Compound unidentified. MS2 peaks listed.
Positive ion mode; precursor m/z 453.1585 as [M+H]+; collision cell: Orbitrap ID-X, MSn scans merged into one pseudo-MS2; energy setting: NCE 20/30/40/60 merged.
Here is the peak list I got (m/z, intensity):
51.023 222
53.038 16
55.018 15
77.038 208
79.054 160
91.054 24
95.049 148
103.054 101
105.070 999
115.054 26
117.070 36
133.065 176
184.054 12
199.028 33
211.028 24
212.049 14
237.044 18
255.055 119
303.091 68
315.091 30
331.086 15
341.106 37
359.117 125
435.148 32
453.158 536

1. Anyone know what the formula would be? C23H24N4O4S
2. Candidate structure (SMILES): Cn1c(=O)[nH]c(=O)c2c1nc(SCCc1ccccc1)n2CC(O)COc1ccccc1
